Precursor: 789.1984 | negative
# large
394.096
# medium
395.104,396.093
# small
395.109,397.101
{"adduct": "[2M-H]-", "formula": "C21H18ClN3O3", "rdbe": "14", "instrument": "Bruker timsTOF Pro 2", "collision_energy": "20 eV", "ccs": "266.2"}
